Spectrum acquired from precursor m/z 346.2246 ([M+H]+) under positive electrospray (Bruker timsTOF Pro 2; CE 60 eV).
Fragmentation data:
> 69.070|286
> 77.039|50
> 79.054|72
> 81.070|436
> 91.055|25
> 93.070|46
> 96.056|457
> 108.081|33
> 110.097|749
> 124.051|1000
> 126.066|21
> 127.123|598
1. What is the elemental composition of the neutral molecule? C18H27N5O2
2. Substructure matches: amide; pyrrolidine
3. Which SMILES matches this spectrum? Cc1n[nH]c(CC(=O)N2CC3CCC(NC(=O)C4CCCC4)C3C2)n1
